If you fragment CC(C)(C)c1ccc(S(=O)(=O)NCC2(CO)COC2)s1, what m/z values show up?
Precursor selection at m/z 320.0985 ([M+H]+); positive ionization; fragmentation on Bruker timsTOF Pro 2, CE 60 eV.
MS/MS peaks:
High (30-100%): 77.040 79.055 91.055 93.070 105.070 127.058 [C7H11S+]
Mid (5-30%): 83.051 [C5H7O+] 95.086 97.011 99.027 103.055 111.027 112.034 123.027 [C7H7S+] 124.035 [C7H8S+]
Low (0-5%): 67.055 [C5H7+] 85.012 [C4H5S+] 118.066 125.043 [C7H9S+] 203.020 [C8H11O2S2+]
CCS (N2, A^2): 171.3
